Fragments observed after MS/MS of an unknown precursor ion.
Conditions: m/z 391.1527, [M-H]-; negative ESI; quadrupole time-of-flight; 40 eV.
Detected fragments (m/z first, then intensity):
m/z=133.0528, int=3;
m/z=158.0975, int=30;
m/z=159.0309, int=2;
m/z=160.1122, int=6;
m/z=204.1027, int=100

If [M-H]- is correct, the neutral compound is 391.1527 + 1.0073 = 392.1600 Da.
Neutral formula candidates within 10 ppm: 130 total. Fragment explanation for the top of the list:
C20H20N6O3 +0.7 ppm, 100%
C16H25FN2O8 +1.2 ppm, 100%
C20H28N2O2S2 +1.9 ppm, 100%
Rather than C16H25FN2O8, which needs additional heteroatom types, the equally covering C20H20N6O3 is selected (+0.7 ppm, RDBE 14).
Main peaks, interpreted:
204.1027 C12H14NO2-, loss of C8H5N5O
160.1122 C11H14N-, loss of C9H5N5O3
158.0975 C11H12N-, loss of C9H7N5O3
Fragments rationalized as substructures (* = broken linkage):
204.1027 *N1CCC(c2ccccc2C(=O)O)CC1
160.1122 *c1ccccc1C1CCN(*)CC1
158.0975 *c1ccccc1C1CCN(*)CC1
Pretty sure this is 2-(1-{[2-(1H-1,2,4-triazol-1-yl)pyridin-3-yl]carbamoyl}piperidin-4-yl)benzoic acid, C20H20N6O3, SMILES O=C(O)c1ccccc1C1CCN(C(=O)Nc2cccnc2-n2cncn2)CC1.
